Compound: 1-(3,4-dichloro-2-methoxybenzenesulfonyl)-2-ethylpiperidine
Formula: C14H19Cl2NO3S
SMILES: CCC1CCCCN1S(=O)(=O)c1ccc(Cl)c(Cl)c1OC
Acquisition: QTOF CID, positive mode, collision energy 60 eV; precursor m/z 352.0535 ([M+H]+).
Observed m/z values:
- Large [>30%]: 75.0228	84.0808 [C5H10N+]	110.9999 [C6H4Cl+]	112.9791	140.9742	159.9480 [C6H2Cl2O+]
- Medium [5-30%]: 74.0151	77.0384 [C6H5+]	84.9839	105.0344 [C7H5O+]	108.9842 [C6H2Cl+]	140.0024	144.9608 [C6H3Cl2+]	190.9668
